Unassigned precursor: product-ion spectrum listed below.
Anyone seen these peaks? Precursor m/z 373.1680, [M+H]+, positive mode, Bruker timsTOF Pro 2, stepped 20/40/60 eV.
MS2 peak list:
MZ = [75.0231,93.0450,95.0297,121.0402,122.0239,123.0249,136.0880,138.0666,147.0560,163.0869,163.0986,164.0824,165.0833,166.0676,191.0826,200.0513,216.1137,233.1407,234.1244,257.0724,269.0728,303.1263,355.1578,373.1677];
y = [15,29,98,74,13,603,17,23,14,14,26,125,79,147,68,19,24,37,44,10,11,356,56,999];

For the [M+H]+ case the neutral comes to 373.1680 - 1.0073 = 372.1607 Da.
My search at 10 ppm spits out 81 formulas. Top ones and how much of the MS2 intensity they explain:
C12H21FN10OS +0.7 ppm, 99%
C19H21FN4O3 +2.6 ppm, 99%
C14H22ClFN8O +4.9 ppm, 99%
Candidate C19H21FN4O3 preferred (+2.6 ppm, RDBE 11); candidates such as C12H21FN10OS achieve the same coverage only with more heteroatom kinds.
Proposed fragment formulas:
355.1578 C19H20FN4O2+, loss of water (H2O)
303.1263 C15H16FN4O2+, loss of C4H6O
166.0676 C9H9FNO+, loss of C10H13N3O2
165.0833 C9H10FN2+, loss of C10H12N2O3
123.0249 C7H4FO+, loss of C12H18N4O2
121.0402 C6H5N2O+, loss of C13H17FN2O2
95.0297 C6H4F+, loss of C13H18N4O3
Possible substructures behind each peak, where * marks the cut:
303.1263 *Nc1cc(C(=O)NCCNC(=O)c2ccccc2F)ccn1
166.0676 *CCNC(=O)c1ccccc1F
123.0249 *C(=O)c1ccccc1F
95.0297 *c1ccccc1F
This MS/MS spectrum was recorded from N(C(=O)C(C)C)c1cc(C(=O)NCCNC(=O)c2ccccc2F)ccn1, which has the formula C19H21FN4O3.
